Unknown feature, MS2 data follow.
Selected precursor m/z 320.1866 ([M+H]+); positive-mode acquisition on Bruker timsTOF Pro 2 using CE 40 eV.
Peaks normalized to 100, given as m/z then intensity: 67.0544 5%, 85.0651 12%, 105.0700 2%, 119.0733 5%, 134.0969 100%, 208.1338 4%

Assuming [M+H]+, what neutral mass results? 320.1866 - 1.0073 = 319.1793 Da.
Even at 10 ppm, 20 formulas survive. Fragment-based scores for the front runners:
C11H25N7O2S +0.9 ppm, 100%
C18H25NO4 +3.0 ppm, 100%
C16H22FN5O -4.7 ppm, 100%
C12H26N5O3P +6.3 ppm, 100%
Candidate C18H25NO4 preferred (+3.0 ppm, RDBE 7); candidates such as C11H25N7O2S achieve the same coverage only with more heteroatom kinds.
Fragments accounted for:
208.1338 C12H18NO2+, loss of C6H8O2
134.0969 C9H12N+, loss of C9H14O4
119.0733 C8H9N+, loss of C10H17O4
85.0651 C5H9O+, loss of C13H17NO3
67.0544 C5H7+, loss of C13H19NO4
Cleavage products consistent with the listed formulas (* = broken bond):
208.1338 *N(C)C(Cc1ccccc1)C(=O)OCC
134.0969 *C(Cc1ccccc1)N(*)C
85.0651 *C1CCOCC1
Taken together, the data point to CCOC(=O)C(Cc1ccccc1)N(C)C(=O)C1CCOCC1 (C18H25NO4).
